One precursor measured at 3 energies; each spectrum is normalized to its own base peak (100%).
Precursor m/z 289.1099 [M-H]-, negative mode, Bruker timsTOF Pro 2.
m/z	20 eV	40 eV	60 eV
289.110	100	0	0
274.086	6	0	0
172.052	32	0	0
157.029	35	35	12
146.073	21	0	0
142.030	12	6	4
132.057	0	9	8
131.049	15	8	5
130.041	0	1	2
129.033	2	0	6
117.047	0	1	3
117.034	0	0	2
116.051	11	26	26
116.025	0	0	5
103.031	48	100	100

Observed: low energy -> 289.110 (C17H13N4O-) base peak; high energy -> 103.031 (C6H3N2-) base peak.
- Formula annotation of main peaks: 172.052 C9H6N3O-, 157.029 C8H3N3O-, 146.073 C8H8N3-, 142.030 C9H4NO-, 116.051 C8H6N-, 103.031 C6H3N2-
- Top-ranked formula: C17H14N4O
- Structural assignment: C#Cc1cccc(NC(=O)CN(C)c2ccc(C#N)nc2)c1
